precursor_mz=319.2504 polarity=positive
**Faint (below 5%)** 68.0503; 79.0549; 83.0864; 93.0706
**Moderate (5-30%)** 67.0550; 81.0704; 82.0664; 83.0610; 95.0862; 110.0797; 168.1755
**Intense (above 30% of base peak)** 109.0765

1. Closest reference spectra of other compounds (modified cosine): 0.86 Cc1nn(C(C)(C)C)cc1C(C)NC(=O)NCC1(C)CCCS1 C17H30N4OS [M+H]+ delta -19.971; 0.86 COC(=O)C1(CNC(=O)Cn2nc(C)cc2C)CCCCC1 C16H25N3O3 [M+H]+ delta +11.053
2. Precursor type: [M+H]+
3. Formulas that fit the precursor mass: C16H35N2O2P (-1.5 ppm), C18H30N4O (+3.7 ppm), C17H34O5 (+7.9 ppm), C11H27FN10 (+8.5 ppm); 8 CHNOPSFCl formulas within 10 ppm
4. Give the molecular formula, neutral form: C18H30N4O
5. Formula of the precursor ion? C18H31N4O+
6. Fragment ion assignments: 168.1755 C11H22N+; 109.0765 C6H9N2+; 95.0862 C7H11+; 83.0610 C4H7N2+; 82.0664 C5H8N+; 81.0704 C6H9+; 79.0549 C6H7+; 67.0550 C5H7+
7. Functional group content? urea, pyrazole
8. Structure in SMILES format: CC(NC(=O)N1CCCC2(CCCCC2)CC1)c1ccn(C)n1
9. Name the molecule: N-[1-(1-methyl-1H-pyrazol-3-yl)ethyl]-9-azaspiro[5.6]dodecane-9-carboxamide
10. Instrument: Bruker timsTOF Pro 2
11. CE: 60 eV
